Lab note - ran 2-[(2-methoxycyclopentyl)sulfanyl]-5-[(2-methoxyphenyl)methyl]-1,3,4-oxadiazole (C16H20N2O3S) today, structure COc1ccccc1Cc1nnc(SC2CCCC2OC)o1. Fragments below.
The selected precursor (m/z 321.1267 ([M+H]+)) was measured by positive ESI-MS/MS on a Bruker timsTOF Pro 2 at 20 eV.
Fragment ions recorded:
[99.0808, 100] [321.1271, 17] [67.0547, 11] [223.0543, 8] [289.1010, 4] [121.0649, 2]
